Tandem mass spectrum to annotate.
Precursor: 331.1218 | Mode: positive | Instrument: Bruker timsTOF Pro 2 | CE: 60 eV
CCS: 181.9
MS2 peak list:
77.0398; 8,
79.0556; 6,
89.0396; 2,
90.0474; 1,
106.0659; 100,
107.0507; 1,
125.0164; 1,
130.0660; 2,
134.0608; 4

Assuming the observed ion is [M+H]+, M is 331.1218 - 1.0073 = 330.1145 Da.
Elemental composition C18H19ClN2O2 (+3.1 ppm, RDBE 10), picked from 65 formulas within 10 ppm.
Observed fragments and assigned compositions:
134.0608 C8H8NO+, loss of C10H12ClNO
106.0659 C7H8N+, loss of C11H12ClNO2
79.0556 C6H7+, loss of C12H13ClN2O2
77.0398 C6H5+, loss of C12H15ClN2O2; phenyl
Record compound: 4-{[2-(2-chlorophenyl)morpholin-4-yl]methyl}benzamide [C18H19ClN2O2] NC(=O)c1ccc(CN2CCOC(c3ccccc3Cl)C2)cc1
